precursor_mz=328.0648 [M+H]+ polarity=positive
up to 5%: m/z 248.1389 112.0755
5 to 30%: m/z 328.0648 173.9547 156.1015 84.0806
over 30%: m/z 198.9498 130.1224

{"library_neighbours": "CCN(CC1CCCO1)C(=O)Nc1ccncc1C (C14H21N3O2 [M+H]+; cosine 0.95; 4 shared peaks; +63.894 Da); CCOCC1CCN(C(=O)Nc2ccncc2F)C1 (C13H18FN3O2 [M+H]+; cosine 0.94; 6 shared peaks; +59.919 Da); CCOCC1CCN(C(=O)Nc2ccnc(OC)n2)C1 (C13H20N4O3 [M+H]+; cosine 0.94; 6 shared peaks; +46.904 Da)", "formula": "C13H18BrN3O2", "fragments": "198.9498 C6H4BrN2O+; 156.1015 C8H14NO2+; 130.1224 C7H16NO+; 112.0755 C6H10NO+; 84.0806 C5H10N+", "smiles": "CCOCC1CCN(C(=O)Nc2ccncc2Br)C1", "instrument": "Orbitrap ID-X", "collision_energy": "20% (normalized)"}
